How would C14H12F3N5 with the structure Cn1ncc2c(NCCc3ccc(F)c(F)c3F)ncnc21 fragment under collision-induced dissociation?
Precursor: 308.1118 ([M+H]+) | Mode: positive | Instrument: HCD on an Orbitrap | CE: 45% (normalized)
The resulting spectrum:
large (above 30% of base peak): 139.035 [C8H5F2+], 159.042 [C8H6F3+] | medium (5-30%): 109.045 [C7H6F+], 147.035, 150.077 [C6H8N5+], 163.085 [C7H9N5+], 308.112 [C14H13F3N5+] | small (below 5%): 134.059 [C6H6N4+]
